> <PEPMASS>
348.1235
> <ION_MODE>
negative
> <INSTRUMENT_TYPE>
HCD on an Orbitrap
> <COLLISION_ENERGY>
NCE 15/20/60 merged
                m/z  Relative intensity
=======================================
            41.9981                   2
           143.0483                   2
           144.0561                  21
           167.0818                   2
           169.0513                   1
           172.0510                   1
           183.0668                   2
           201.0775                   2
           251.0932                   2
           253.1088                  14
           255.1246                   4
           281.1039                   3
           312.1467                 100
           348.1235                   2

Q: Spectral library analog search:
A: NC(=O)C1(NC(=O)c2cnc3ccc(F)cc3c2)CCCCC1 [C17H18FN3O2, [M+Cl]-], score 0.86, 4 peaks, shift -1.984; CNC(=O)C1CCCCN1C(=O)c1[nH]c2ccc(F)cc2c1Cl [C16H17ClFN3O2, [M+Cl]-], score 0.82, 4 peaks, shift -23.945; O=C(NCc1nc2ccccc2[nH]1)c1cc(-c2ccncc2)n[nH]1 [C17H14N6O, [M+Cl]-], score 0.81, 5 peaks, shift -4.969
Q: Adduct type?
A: [M+Cl]-
Q: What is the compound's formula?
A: C16H19N5O2
Q: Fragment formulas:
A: 312.1467 C16H18N5O2-; 253.1088 C14H13N4O-; 144.0561 C8H6N3-
Q: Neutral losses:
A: ClH (hydrogen chloride) to 312.1467
Q: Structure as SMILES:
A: CNC(=O)C1CCCCN1C(=O)c1cccc(-c2ncn[nH]2)c1
